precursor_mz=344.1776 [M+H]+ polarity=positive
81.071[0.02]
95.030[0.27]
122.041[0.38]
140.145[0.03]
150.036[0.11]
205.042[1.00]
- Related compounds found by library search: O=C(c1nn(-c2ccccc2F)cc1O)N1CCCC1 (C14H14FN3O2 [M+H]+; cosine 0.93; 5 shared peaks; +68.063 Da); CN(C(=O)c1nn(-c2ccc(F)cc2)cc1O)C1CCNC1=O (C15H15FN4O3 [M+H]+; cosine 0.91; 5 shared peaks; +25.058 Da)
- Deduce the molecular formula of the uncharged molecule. C19H22FN3O2
- What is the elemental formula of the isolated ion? C19H23FN3O2+
- Can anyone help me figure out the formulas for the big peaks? 205.042 C10H6FN2O2+; 140.145 C9H18N+; 95.030 C6H4F+
- Structural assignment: CC1(C)CN(C(=O)c2nn(-c3cccc(F)c3)cc2O)C2CCCC21
- Instrument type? Bruker timsTOF Pro 2
- Collision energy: 60 eV
- CCS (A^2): 183.1
